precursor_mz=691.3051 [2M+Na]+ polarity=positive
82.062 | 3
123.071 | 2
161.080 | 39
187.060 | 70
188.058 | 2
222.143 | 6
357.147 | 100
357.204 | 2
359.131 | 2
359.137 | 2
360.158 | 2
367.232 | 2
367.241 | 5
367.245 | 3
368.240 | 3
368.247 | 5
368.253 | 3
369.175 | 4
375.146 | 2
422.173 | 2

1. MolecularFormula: C15H22N6OS
2. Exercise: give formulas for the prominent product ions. 357.147 C15H22N6NaOS+, 161.080 C6H10N4Na+
3. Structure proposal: n12c(nnc1CNC(=O)Nc1nc(CCC)c(CC)s1)CCC2
4. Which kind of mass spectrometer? Bruker timsTOF Pro 2
5. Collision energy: stepped 20/40/60 eV
6. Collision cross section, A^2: 260.0
